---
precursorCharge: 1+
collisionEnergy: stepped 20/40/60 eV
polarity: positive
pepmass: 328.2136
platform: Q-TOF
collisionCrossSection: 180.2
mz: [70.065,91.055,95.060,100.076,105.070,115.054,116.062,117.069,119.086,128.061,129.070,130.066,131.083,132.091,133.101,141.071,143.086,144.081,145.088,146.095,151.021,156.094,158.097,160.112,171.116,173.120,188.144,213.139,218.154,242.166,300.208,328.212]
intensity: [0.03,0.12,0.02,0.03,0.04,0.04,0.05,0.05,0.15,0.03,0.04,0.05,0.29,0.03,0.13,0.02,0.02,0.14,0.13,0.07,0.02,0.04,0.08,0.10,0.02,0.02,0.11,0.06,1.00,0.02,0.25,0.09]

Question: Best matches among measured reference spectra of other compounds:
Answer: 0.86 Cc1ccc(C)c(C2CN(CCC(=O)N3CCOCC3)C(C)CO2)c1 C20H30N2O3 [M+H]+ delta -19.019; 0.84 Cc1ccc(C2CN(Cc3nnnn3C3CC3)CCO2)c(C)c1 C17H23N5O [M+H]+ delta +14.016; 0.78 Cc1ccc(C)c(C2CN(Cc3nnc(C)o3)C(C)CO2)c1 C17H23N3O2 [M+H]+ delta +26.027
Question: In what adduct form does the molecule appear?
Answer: [M+H]+
Question: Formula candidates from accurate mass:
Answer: C18H25N5O (+1.3 ppm), C15H26FN5O2 (-2.2 ppm), C16H30N3O2P (-3.8 ppm), C17H29NO5 (+5.3 ppm); 18 CHNOPSFCl formulas within 10 ppm
Question: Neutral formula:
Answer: C18H25N5O
Question: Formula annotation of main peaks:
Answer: 218.154 C14H20NO+; 144.081 C10H10N+; 119.086 C9H11+
Question: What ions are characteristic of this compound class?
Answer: 91.055 = benzyl/tropylium
Question: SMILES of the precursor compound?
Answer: Cc1ccc(C)c(C2CN(Cc3nnnn3C3CC3)C(C)CO2)c1
Question: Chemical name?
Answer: 4-[(1-cyclopropyl-1H-1,2,3,4-tetrazol-5-yl)methyl]-2-(2,5-dimethylphenyl)-5-methylmorpholine
